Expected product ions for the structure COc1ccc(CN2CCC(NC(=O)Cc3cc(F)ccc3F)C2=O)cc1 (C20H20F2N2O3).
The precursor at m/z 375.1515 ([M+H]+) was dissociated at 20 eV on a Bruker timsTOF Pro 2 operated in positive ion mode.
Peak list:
• 121.0652[1.00] (C8H9O+)
• 221.1282[0.09] (C12H17N2O2+)
• 239.0994[0.16] (C12H13F2N2O+)
• 267.0943[0.24] (C13H13F2N2O2+)
• 375.1503[0.17] (C20H21F2N2O3+)
Ion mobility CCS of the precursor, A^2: 189.2
